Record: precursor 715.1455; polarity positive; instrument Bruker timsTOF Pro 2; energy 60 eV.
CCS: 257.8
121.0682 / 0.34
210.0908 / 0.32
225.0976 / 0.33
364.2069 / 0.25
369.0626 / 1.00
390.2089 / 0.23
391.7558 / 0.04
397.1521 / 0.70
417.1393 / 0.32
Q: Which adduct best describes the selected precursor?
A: [2M+Na]+
Q: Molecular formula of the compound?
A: C17H15FN2O3S
Q: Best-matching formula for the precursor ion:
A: C34H30F2N4NaO6S2+
Q: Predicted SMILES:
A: c12ccccc1[nH]c(=O)cc2CNS(=O)(=O)c1cc(C)ccc1F
